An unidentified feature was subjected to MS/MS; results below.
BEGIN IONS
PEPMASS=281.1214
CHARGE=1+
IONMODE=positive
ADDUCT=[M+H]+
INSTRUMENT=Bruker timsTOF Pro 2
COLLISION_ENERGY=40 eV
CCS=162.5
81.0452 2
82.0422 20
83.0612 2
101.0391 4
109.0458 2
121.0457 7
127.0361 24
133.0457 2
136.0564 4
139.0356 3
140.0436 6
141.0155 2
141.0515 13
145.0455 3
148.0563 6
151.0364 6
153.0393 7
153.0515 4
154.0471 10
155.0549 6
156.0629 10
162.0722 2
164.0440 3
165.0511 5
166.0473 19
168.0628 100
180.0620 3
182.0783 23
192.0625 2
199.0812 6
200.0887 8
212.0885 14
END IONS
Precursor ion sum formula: C13H15F2N4O+
Which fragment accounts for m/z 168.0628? C9H8F2N+
Precursor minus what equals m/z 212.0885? C2H3N3
Write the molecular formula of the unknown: C13H14F2N4O
Can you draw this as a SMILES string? c1(F)ccc(C2CN(Cc3c[nH]nn3)CCO2)c(F)c1
Which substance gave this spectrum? 2-(2,4-difluorophenyl)-4-[(1H-1,2,3-triazol-4-yl)methyl]morpholine
